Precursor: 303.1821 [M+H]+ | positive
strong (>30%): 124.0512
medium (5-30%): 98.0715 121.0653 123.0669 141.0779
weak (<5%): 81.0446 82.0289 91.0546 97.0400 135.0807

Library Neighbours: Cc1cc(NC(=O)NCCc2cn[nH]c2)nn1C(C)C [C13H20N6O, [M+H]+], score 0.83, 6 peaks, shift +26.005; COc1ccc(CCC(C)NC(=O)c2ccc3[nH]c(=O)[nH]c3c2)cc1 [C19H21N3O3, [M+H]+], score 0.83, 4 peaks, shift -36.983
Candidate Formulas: C11H25F3N4S (-1.3 ppm), C16H22N4O2 (+1.8 ppm), C15H27ClN2O2 (-4.2 ppm); 16 CHNOPSFCl formulas within 10 ppm
Formula: C16H22N4O2
Fragments: 141.0779 C5H9N4O+; 124.0512 C5H6N3O+; 123.0669 C5H7N4+; 121.0653 C8H9O+; 98.0715 C4H8N3+; 91.0546 C7H7+; 82.0289 C4H4NO+
Smiles: COc1cccc(CC(C)(C)NC(=O)c2cnn(C)c2N)c1
Instrument: Bruker timsTOF Pro 2
Collision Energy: 40 eV
Ccs: 175.9
